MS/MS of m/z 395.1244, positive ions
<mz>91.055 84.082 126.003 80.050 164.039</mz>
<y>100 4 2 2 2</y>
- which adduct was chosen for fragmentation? [M+H]+
- Anyone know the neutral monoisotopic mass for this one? 394.1174
- Possible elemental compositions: C12H20F2N8OS2 (+0.4 ppm), C16H21F3N2O4S (-0.7 ppm), C15H27N2O4PS2 (+5.4 ppm), C14H18F4N6OS (-7.0 ppm); 182 CHNOPSFCl formulas within 10 ppm
- Formula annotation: C16H21F3N2O4S
- Diagnostic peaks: 84.082 = tetrahydropyridinium (piperidine type)
- Give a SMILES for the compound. O=C(O)C1CCN(S(=O)(=O)N(CCC(F)(F)F)Cc2ccccc2)CC1
- MS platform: Bruker timsTOF Pro 2
- CE: 60 eV
- Collision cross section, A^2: 177.6
